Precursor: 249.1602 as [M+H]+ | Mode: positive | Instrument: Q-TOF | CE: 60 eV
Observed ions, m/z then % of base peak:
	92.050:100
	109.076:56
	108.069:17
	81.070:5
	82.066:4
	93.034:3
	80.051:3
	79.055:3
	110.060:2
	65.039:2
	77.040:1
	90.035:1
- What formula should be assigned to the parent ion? C14H21N2O2+
- Write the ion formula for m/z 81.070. C6H9+
- Proposed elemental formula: C14H20N2O2
- Total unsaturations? 6
- Proposed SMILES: c1ccc(NC(C)=O)cc1NC(=O)CCC(C)C
- Which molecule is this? N-(3-acetamidophenyl)-4-methylpentanamide
